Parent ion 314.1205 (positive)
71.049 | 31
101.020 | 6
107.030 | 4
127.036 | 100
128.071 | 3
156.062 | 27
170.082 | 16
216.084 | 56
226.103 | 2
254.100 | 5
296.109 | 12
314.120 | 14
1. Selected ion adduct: [M+H]+
2. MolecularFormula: C15H17F2NO4
3. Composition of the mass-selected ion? C15H18F2NO4+
4. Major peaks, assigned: 216.084 C10H12F2NO2+, 170.082 C8H12NO3+, 156.062 C8H8F2N+, 127.036 C7H5F2+, 71.049 C4H7O+
5. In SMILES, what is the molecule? N(CCC(=O)O)(Cc1cccc(F)c1F)C(=O)C1CCCO1
6. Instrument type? Bruker timsTOF Pro 2
7. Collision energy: stepped 20/40/60 eV
8. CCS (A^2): 164.5
